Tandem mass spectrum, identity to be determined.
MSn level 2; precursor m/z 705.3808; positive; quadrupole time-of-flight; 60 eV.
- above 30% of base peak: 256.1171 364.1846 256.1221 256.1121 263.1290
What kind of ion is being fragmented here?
[2M+Na]+
What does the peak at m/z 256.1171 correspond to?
C11H15N5NaO+
Molecular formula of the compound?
C17H23N7O
Structural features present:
amide; pyrazole
What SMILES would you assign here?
Cc1nn(C)c(C)c1-c1cc(C(=O)N(C)C(C)c2cnn(C)c2)[nH]n1
Proposed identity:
N,1',3',5'-tetramethyl-N-[1-(1-methyl-1H-pyrazol-4-yl)ethyl]-1H,1'H-[3,4'-bipyrazole]-5-carboxamide
